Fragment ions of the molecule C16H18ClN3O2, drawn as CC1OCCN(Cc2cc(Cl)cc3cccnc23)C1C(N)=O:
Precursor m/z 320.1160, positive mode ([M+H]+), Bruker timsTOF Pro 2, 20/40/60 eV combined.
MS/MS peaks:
<mass_to_charge>176.027 320.117 141.058 275.095 99.068 190.042 84.045 86.060 140.050 114.047 98.060 154.065</mass_to_charge>
<height>100 68 65 32 30 10 10 9 6 4 2 2</height>
<annotation>"C10H7ClN+" "C16H19ClN3O2+" "C10H7N+" "C15H16ClN2O+" "C5H9NO+" "C11H9ClN+" "C4H6NO+" "C4H8NO+" "C10H6N+" "" "C5H8NO+" "C11H8N+"</annotation>
CCS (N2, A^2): 167.8
